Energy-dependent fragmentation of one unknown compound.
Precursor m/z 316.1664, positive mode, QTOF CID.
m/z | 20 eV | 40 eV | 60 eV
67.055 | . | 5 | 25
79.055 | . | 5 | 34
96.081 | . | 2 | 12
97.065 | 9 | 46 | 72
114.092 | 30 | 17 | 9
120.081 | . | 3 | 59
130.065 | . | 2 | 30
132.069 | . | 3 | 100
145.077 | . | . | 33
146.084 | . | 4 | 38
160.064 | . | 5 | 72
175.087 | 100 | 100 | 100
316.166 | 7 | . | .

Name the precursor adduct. [M+H]+
Which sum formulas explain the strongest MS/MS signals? 175.087 C10H11N2O+; 160.064 C9H8N2O+; 146.084 C9H10N2+; 145.077 C9H9N2+; 132.069 C8H8N2+; 130.065 C9H8N+; 114.092 C6H12NO+; 97.065 C6H9O+
What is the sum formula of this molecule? C17H21N3O3
Molecular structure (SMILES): Cc1ccc(NC(=O)C(N)C2CCOCC2)cc1-c1ncco1
